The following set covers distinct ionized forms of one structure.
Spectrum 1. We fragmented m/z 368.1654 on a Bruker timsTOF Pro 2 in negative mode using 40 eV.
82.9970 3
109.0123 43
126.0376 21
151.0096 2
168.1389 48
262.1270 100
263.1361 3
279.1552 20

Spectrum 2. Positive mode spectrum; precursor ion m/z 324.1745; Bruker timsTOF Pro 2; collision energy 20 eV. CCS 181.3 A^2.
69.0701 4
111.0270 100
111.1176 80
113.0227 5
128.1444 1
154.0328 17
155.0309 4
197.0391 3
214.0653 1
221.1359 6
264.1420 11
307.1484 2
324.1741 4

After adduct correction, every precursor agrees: 323.1672 from 368.1654 as [M+HCOO]-, 323.1672 from 324.1745 as [M+H]+.
Suggest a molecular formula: C16H25N3O2S. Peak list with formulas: from the [M+H]+ precursor, 264.1420 C15H22NOS+, 154.0328 C7H8NOS+, 111.1176 C8H15+, 111.0270 C6H7S+, 69.0701 C5H9+. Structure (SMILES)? CC1CCC(C)(NC(=O)CC(NC(N)=O)c2cccs2)CC1.
